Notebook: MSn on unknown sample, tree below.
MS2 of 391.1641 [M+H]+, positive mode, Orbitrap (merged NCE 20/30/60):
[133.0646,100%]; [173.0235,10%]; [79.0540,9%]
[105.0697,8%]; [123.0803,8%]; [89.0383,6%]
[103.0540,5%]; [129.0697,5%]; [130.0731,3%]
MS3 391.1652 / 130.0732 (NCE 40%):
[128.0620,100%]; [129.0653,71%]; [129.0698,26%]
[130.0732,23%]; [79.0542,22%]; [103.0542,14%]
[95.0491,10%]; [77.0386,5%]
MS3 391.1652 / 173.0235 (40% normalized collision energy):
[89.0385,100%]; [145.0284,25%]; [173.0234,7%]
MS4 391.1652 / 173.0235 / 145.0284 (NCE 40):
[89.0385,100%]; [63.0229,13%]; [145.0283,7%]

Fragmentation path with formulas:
C23H23N2O4+, minus C13H18N2O gives C10H5O3+, minus CO gives C9H5O2+
formula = C23H22N2O4
smiles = CCc1ccc(C(=O)N2CCN(C(=O)c3coc(=O)c4ccccc34)CC2)cc1
